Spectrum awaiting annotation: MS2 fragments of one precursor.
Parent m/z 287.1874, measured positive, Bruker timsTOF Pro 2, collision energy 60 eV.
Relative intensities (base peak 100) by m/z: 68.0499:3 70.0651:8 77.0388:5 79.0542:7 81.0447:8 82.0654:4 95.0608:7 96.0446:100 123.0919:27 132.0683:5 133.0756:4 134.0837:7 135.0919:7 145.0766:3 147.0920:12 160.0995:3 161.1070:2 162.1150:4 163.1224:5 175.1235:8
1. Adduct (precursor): [M+H]+
2. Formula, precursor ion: C16H23N4O+
3. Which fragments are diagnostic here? 70.0651 = pyrrolinium (proline/pyrrolidine immonium)
4. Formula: C16H22N4O
5. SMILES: Cc1cnc(CN2CCCC2c2nc3c([nH]2)CCCC3)o1
